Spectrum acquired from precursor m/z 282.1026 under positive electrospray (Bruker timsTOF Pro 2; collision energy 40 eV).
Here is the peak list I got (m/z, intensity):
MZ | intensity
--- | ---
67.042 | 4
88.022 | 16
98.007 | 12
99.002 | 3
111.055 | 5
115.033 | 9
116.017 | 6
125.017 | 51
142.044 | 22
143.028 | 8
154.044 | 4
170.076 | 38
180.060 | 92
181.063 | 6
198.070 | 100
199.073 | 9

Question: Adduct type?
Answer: [M+H]+
Question: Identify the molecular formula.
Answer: C11H15N5O2S
Question: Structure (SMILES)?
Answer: C1(c2nc(C)no2)CC(O)CN1c1nc(CC)ns1
